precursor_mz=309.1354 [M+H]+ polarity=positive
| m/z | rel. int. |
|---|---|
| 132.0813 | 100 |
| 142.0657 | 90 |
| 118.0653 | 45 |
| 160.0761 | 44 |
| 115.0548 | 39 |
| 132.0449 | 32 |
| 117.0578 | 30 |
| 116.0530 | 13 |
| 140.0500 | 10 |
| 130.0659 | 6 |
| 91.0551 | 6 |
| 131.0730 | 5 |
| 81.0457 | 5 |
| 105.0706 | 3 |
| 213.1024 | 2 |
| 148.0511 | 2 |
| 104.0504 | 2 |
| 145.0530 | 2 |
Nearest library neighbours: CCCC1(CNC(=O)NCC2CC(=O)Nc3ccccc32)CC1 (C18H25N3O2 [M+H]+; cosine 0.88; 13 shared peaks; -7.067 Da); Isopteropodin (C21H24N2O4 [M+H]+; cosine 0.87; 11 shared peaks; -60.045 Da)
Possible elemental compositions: C17H16N4O2 (+2.6 ppm), C17H24OS2 (+4.1 ppm), C11H18F2N4O4 (-4.8 ppm), C16H20O6 (+6.9 ppm); 36 CHNOPSFCl formulas within 10 ppm
Which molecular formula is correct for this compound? C17H16N4O2
Do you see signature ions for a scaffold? 91.0551 = benzyl/tropylium
Number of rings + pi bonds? 12
2D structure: CC1Cc2ccccc2N1C(=O)c1cc(Cn2cccn2)on1
Instrument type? Bruker timsTOF Pro 2
Collision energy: 40 eV
CCS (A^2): 172.4
